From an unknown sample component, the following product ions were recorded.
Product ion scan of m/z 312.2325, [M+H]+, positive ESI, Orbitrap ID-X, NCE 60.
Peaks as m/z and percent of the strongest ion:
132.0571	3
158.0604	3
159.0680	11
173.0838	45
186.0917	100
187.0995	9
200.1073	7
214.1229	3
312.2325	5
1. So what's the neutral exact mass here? 311.2249
2. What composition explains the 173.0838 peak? C11H11NO+
3. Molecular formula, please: C21H29NO
4. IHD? 8
5. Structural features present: benzene ring; pyridine
6. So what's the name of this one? (Z)-1-Methyl-2-(undec-6-enyl)quinolin-4(1H)-one
7. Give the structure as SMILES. CCCCC=CCCCCCc1cc(=O)c2ccccc2n1C
8. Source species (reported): Tetradium ruticarpum
